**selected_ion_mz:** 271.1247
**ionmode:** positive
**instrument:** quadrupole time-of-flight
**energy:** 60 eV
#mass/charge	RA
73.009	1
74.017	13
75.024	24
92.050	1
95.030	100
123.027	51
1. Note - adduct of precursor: [M+H]+
2. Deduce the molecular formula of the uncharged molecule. C16H15FN2O
3. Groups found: amide, benzene ring, pyridine, aryl fluoride
4. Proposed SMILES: O=C(c1ccccc1F)N(Cc1ccccn1)C1CC1
5. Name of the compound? N-cyclopropyl-2-fluoro-N-[(pyridin-2-yl)methyl]benzamide
